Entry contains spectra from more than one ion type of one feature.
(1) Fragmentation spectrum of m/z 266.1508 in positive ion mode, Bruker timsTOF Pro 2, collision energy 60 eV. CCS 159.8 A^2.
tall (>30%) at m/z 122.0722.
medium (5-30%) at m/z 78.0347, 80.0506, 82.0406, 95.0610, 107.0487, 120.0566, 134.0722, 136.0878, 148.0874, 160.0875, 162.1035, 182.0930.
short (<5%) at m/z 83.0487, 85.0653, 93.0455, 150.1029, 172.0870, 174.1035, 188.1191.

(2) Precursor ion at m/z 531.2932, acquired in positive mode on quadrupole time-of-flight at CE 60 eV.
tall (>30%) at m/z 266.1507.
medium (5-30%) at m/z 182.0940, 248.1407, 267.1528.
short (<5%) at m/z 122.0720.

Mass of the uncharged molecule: 265.1435 from 266.1508 as [M+H]+, 265.1430 from 531.2932 as [2M+H]+.
{"formula": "C13H19N3O3", "fragments": "from the [2M+H]+ precursor, 266.1507 C13H20N3O3+; 248.1407 C13H18N3O2+; 182.0940 C8H12N3O2+", "smiles": "COC(=O)C1CCn2c(nnc2C2CCCCO2)C1"}
